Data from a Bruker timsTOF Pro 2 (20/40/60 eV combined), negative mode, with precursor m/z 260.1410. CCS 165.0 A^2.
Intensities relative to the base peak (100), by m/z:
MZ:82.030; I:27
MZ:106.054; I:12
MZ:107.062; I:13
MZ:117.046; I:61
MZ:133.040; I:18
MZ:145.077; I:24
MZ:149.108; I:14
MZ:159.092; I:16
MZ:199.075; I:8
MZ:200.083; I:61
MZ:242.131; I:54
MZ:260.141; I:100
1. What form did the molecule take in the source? [M-H]-
2. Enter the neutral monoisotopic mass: 261.1477
3. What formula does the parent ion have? C14H18N3O2-
4. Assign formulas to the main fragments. 242.131 C14H16N3O-, 200.083 C11H10N3O-, 145.077 C9H9N2-, 117.046 C7H5N2-, 82.030 C4H4NO-
5. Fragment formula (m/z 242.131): C14H16N3O-
6. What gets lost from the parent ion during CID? H2O (water) to 242.131
7. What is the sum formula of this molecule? C14H19N3O2
8. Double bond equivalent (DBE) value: 7
9. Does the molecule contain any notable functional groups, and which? amide; lactam; aniline nitrogen; benzene ring
10. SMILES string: CCCNc1ccccc1NC(=O)C1CCC(=O)N1
